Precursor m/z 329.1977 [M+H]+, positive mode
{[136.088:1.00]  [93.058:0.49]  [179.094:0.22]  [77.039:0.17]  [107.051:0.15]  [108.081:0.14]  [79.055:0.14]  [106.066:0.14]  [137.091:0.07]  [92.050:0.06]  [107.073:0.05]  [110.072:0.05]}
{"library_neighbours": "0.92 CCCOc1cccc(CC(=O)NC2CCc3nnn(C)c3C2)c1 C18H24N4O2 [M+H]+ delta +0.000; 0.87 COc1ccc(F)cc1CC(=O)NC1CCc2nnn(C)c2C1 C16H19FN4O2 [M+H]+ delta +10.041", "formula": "C18H24N4O2", "precursor_ion": "C18H25N4O2+", "fragments": "179.094 C8H11N4O+, 136.088 C7H10N3+, 93.058 C6H7N+", "smiles": "CC(C)Oc1ccccc1CC(=O)NC1CCc2nnn(C)c2C1", "name": "N-(1-methyl-4,5,6,7-tetrahydro-1H-1,2,3-benzotriazol-6-yl)-2-[2-(propan-2-yloxy)phenyl]acetamide", "instrument": "Bruker timsTOF Pro 2", "collision_energy": "60 eV", "ccs": "173.5"}
